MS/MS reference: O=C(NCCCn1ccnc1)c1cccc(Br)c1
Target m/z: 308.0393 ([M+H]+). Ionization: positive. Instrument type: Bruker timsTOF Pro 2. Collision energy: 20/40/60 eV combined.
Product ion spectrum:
<5%: [211.971]
5-30%: [308.039]
>30%: [154.950,182.944,240.002]
Collision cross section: 167.6
